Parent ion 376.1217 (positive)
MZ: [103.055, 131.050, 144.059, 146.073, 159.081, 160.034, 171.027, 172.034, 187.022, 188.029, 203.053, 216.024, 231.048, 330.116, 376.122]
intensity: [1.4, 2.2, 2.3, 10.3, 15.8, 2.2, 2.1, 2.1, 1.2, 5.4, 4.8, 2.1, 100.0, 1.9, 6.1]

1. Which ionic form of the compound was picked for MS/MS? [M+H]+
2. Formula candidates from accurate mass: C19H21NO5S (+1.0 ppm), C12H27ClN3O4PS (-1.1 ppm), C18H24Cl2FNO2 (-6.4 ppm), C13H26ClNO7S (+6.9 ppm); 105 CHNOPSFCl formulas within 10 ppm
3. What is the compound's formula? C19H21NO5S
4. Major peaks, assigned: 231.048 C13H11O2S+; 203.053 C12H11OS+; 188.029 C11H8OS+
5. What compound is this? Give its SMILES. COc1ccc(-c2cc(C(=O)N3CC(C)OC(C(=O)O)C3)sc2C)cc1
6. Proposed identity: rac-(2R,6S)-4-[4-(4-methoxyphenyl)-5-methylthiophene-2-carbonyl]-6-methylmorpholine-2-carboxylic acid
7. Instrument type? Bruker timsTOF Pro 2
8. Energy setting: 20/40/60 eV combined
9. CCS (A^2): 193.4
